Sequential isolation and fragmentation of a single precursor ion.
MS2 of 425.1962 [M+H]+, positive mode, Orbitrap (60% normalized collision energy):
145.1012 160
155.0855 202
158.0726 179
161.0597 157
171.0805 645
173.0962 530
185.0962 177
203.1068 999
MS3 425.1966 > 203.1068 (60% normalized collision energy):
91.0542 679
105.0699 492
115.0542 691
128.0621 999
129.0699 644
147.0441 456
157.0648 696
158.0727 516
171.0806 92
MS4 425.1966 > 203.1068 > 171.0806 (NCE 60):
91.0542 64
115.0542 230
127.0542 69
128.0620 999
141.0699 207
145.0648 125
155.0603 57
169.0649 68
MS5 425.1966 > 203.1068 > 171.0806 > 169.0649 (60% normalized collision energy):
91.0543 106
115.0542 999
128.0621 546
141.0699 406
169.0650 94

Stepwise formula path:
C25H29O6+ -(C12H14O4)-> C13H15O2+ -(CH4O)-> C12H11O+ -(H2)-> C12H9O+
Elemental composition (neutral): C25H28O6
Annotation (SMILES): COc1c(CC(=O)c2cc3c(cc2O)OC(C)(C)C(O)C3)ccc2c1C=CC(C)(C)O2
Structure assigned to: Dihydromunduletone
